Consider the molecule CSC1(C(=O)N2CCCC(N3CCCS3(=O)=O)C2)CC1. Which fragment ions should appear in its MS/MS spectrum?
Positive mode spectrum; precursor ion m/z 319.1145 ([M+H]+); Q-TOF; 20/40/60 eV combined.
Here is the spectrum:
70.9958 4 / 72.0039 5 / 84.0819 3 / 85.0115 8 / 87.0272 85 / 115.0219 18 / 122.0973 3 / 144.0484 3 / 170.1004 3 / 183.0719 2 / 198.0956 50 / 205.1012 9 / 319.1154 100
